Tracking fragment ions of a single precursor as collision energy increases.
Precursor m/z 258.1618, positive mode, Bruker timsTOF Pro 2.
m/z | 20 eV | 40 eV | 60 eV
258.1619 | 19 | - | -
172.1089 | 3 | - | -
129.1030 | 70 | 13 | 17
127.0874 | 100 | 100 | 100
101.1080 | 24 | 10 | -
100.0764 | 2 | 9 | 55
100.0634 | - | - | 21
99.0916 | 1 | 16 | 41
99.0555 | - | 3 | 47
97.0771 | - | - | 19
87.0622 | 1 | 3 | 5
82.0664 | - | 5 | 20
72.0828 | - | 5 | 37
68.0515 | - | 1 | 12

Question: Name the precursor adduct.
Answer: [M+H]+
Question: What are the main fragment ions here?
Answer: 129.1030 C6H13N2O+; 127.0874 C6H11N2O+; 101.1080 C5H13N2+; 100.0764 C5H10NO+; 100.0634 C4H8N2O+; 99.0916 C5H11N2+; 99.0555 C4H7N2O+; 97.0771 C5H9N2+
Question: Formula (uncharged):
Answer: C12H20FN3O2
Question: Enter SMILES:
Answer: CCN1CCN(C(=O)NC2CC(C)(F)C2)CC1=O
